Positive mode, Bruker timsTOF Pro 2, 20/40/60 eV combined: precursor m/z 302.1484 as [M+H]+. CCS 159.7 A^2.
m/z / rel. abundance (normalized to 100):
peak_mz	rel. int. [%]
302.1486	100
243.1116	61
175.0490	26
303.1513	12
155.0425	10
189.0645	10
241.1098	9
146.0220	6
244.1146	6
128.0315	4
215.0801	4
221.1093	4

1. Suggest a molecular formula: C14H18F3N3O
2. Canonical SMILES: FC(F)(F)c1cccc(N2CCC(CNC(C)=O)CC2)n1
